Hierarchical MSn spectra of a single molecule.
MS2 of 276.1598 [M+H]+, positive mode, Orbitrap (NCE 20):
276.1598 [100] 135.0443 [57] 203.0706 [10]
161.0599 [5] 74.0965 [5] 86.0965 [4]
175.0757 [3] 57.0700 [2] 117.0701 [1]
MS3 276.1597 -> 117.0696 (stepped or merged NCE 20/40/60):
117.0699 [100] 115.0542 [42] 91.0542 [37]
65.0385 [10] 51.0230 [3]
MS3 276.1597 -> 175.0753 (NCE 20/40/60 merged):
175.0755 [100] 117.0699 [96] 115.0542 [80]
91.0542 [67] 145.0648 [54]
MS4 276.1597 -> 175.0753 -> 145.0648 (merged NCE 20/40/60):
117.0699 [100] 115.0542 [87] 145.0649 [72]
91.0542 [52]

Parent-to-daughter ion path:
C16H22NO3+ -(C7H13NO3)-> C9H9+
C16H22NO3+ -(C5H11NO)-> C11H11O2+ -(CH2O)-> C10H9O+
What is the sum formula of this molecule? C16H21NO3
Q: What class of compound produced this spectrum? Benzodioxoles
Suggested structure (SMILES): c12cc(C=CCCC(=O)NCC(C)C)ccc1OCO2
